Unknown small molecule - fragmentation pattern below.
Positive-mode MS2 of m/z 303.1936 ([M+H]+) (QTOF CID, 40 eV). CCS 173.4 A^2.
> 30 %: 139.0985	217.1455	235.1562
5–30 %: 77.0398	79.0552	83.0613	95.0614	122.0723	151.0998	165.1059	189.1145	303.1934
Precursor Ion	C15H23N6O+
Formula	C15H22N6O
Smiles	CNc1nc(C)cc(NC2CC(Cn3cccn3)CC2O)n1
